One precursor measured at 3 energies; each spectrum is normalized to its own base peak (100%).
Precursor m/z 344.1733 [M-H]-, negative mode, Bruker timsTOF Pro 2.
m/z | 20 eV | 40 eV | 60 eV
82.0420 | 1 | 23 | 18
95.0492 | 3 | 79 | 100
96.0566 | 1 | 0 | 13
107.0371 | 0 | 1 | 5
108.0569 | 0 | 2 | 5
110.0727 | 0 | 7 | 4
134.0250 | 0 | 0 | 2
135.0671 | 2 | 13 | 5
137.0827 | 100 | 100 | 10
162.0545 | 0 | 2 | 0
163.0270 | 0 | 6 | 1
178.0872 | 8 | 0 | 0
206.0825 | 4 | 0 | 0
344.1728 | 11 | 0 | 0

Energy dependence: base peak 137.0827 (C6H9N4-) at low CE -> 95.0492 (C6H7O-) at high CE.
formula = C17H23N5O3
smiles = CCOc1cc(CNC(=O)N2CCn3nc(C)nc3C2)ccc1OC
